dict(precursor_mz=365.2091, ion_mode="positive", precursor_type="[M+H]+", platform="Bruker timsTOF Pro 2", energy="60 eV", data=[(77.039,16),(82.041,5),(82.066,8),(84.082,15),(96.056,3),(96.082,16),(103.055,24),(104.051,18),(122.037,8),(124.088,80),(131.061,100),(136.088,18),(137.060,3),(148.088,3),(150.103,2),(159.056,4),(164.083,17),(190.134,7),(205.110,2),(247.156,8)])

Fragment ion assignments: 247.156 C13H19N4O+; 136.088 C7H10N3+; 131.061 C8H7N2+; 124.088 C6H10N3+; 104.051 C7H6N+; 96.082 C6H10N+; 84.082 C5H10N+; 77.039 C6H5+. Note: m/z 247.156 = C13H19N4O+. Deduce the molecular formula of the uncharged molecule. C20H24N6O. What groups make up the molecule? amide; benzene ring; piperidine; pyrazole. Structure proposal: O=C(Cn1cc2ccccc2n1)N1CCCCC1c1nnc2n1CCCC2.
